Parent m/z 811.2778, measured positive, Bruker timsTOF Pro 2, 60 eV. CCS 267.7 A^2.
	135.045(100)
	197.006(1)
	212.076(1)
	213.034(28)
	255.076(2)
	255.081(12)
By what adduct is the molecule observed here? [2M+H]+. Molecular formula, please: C19H23N3O5S. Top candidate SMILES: N(Cc1cccc(S(=O)(=O)NC(C)C)c1)C(=O)NCc1ccc2c(c1)OCO2.
